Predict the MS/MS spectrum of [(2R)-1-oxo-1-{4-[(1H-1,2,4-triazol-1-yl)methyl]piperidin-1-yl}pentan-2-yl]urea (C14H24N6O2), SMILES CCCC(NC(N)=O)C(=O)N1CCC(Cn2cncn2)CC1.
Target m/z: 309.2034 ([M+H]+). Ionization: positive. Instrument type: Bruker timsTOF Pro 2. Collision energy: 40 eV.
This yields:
{"ions": [[72.0814, 14], [98.0966, 100], [115.0868, 4], [167.1295, 18]]}
Collision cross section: 169.9
